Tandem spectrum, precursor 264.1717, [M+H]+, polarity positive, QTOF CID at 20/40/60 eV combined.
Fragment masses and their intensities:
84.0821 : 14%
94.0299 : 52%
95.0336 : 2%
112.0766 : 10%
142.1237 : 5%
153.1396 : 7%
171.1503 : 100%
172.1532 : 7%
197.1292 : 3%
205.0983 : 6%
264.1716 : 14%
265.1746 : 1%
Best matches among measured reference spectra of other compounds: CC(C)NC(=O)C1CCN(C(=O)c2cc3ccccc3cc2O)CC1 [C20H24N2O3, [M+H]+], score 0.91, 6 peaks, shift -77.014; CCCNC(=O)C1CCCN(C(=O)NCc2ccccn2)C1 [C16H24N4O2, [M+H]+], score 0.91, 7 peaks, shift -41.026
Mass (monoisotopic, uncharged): 263.1634
Give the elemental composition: C14H21N3O2
Which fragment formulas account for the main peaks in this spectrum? 205.0983 C11H13N2O2+; 197.1292 C10H17N2O2+; 171.1503 C9H19N2O+; 153.1396 C9H17N2+; 142.1237 C8H16NO+; 112.0766 C6H10NO+; 94.0299 C5H4NO+; 84.0821 C5H10N+
Any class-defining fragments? 84.0821 = tetrahydropyridinium (piperidine type)
Proposed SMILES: CCCNC(=O)C1CCCN(C(=O)c2cc[nH]c2)C1
